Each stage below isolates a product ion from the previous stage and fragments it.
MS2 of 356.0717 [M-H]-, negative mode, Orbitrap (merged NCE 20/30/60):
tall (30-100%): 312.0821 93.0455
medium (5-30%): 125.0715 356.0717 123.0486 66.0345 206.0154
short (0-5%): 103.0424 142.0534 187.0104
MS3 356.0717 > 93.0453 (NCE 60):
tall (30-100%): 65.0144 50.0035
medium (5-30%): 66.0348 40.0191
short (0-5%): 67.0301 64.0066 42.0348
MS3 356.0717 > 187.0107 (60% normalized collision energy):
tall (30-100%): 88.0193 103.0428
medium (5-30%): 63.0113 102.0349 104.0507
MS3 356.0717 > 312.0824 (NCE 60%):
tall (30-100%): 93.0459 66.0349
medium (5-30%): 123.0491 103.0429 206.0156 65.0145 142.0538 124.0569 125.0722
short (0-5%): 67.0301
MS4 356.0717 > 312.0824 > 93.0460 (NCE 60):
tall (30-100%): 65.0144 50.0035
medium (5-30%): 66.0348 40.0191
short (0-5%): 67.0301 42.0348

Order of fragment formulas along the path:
C14H15FN3O5S- -(C9H10FNO5S)-> C5H5N2-
C14H15FN3O5S- -(C7H9N2O3)-> C7H6FNO2S-
C14H15FN3O5S- -(CO2)-> C13H15FN3O3S- -(C8H10FNO3S)-> C5H5N2-
State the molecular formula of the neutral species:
C14H16FN3O5S
Identify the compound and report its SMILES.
COCCn1cc(S(=O)(=O)Nc2c(F)ccc(C)c2C(=O)O)cn1
